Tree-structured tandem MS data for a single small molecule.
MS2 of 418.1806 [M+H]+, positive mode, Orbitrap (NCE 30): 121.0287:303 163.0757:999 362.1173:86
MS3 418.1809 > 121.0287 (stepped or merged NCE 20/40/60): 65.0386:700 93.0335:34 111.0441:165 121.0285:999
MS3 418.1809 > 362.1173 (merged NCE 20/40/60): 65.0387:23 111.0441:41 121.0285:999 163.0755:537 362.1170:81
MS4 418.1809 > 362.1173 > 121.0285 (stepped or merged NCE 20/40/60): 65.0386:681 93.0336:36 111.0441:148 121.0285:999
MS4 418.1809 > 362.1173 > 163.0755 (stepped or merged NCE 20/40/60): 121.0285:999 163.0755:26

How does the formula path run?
C21H28N3O4S+ -(C14H23N3O2S)-> C7H5O2+
C21H28N3O4S+ -(C4H8)-> C17H20N3O4S+ -(C10H15N3O2S)-> C7H5O2+
C21H28N3O4S+ -(C4H8)-> C17H20N3O4S+ -(C7H9N3O2S)-> C10H11O2+
Elemental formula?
C21H27N3O4S
Q: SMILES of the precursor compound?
c1cc(OC(C)C)ccc1C(=O)Nc1nc2c(s1)CN(C(=O)OC(C)(C)C)CC2
What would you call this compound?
autogramin-2
